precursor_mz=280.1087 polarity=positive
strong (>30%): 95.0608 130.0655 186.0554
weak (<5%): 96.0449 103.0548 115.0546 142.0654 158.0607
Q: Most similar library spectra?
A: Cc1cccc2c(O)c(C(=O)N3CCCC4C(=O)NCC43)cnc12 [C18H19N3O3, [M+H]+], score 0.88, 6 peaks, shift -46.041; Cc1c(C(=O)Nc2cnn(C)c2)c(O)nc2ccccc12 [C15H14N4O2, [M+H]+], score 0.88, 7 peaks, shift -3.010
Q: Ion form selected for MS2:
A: [M+H]+
Q: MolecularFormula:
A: C16H13N3O2
Q: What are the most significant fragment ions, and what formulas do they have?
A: 186.0554 C11H8NO2+, 130.0655 C9H8N+, 95.0608 C5H7N2+
Q: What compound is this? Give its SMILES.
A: Cc1c(C(=O)Nc2ccncc2)c(O)nc2ccccc12
Q: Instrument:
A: Bruker timsTOF Pro 2
Q: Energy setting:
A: 40 eV
Q: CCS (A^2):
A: 164.4
